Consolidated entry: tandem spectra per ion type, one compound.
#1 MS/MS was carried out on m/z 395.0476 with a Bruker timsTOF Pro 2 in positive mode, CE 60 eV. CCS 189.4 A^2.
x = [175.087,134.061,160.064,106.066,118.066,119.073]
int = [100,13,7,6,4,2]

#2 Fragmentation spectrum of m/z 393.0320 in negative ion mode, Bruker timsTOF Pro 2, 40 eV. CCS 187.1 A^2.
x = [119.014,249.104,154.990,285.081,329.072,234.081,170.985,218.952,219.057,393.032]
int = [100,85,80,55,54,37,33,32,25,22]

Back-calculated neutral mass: 394.0403 from 395.0476 as [M+H]+; 394.0393 from 393.0320 as [M-H]-.
Formula: C17H15ClN2O5S
Fragments: from the [M+H]+ precursor, 175.087 C10H11N2O+, 134.061 C8H8NO+, 118.066 C8H8N+, 106.066 C7H8N+
Smiles: CN1CCc2c(NS(=O)(=O)c3ccc(C(=O)O)cc3Cl)cccc2C1=O
